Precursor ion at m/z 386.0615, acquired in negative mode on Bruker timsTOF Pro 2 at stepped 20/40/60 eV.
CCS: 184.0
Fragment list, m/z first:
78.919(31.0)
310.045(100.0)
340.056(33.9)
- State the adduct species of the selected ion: [M+HCOO]-
- Deduce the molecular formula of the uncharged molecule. C15H20BrNO3
- Which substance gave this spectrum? N-[1-(3-bromophenyl)-2-hydroxyethyl]-2-(oxan-4-yl)acetamide
- What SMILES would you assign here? O=C(CC1CCOCC1)NC(CO)c1cccc(Br)c1
